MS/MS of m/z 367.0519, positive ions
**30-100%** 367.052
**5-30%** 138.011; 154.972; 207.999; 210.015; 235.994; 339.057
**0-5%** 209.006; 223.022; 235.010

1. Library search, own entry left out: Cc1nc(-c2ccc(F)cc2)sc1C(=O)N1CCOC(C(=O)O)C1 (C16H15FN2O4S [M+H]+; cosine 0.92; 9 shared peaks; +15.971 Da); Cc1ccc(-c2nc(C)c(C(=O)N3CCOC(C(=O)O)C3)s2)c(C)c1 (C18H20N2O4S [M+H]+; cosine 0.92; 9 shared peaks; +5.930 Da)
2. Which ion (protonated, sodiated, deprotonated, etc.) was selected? [M+H]+
3. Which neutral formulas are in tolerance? C16H15ClN2O4S (+1.4 ppm), C14H6N8O5 (-4.1 ppm), C9H11F5N4O4S (+6.8 ppm), C12H10F4N4O3S (+10.0 ppm); 172 CHNOPSFCl formulas within 10 ppm
4. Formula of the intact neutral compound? C16H15ClN2O4S
5. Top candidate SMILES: Cc1nc(-c2cccc(Cl)c2)sc1C(=O)N1CCOC(C(=O)O)C1
6. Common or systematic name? 4-[2-(3-chlorophenyl)-4-methyl-1,3-thiazole-5-carbonyl]morpholine-2-carboxylic acid
7. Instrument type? Bruker timsTOF Pro 2
8. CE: 20/40/60 eV combined
9. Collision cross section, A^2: 182.8
